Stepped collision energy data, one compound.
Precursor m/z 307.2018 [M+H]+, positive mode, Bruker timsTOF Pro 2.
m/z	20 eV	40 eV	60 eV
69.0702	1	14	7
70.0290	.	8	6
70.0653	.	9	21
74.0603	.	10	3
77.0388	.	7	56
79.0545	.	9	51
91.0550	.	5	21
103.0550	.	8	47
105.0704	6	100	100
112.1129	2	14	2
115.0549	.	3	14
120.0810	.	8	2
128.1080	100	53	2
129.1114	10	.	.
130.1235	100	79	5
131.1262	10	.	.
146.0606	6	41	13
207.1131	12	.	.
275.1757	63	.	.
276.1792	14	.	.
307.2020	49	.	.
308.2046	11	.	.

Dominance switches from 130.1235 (C7H16NO+) to 105.0704 (C8H9+) across the collision energy range.
{"fragments": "275.1757 C16H23N2O2+; 207.1131 C11H15N2O2+; 146.0606 C9H8NO+; 130.1235 C7H16NO+; 128.1080 C7H14NO+; 115.0549 C9H7+; 112.1129 C7H14N+; 105.0704 C8H9+", "formula": "C17H26N2O3", "smiles": "CCC1(C)CN(C(=O)NCc2cccc(COC)c2)CCO1", "name": "2-ethyl-N-{[3-(methoxymethyl)phenyl]methyl}-2-methylmorpholine-4-carboxamide"}
